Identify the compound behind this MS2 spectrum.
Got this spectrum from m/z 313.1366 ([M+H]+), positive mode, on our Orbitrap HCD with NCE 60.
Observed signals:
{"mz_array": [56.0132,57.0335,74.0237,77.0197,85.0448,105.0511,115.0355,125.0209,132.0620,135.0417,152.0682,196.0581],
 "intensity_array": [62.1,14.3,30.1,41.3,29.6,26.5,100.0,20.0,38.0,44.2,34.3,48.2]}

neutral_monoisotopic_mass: 312.1297. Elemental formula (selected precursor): C12H20F3N2O4+. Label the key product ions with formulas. 196.0581 C7H9F3NO2+, 115.0355 C6H5F2+, 56.0132 C2H2NO+. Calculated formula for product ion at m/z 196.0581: C7H9F3NO2+. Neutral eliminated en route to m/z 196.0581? C5H11NO2. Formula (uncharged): C12H19F3N2O4. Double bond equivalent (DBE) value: 3. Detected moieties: alcohol; urea; piperidine; trifluoromethyl. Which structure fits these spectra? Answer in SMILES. O=C(NCC1COCCO1)N1CCC(O)(C(F)(F)F)CC1.
